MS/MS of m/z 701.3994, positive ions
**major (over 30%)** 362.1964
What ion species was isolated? [2M+Na]+. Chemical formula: C19H25N5O. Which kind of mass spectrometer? Bruker timsTOF Pro 2. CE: 60 eV. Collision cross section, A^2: 289.6.
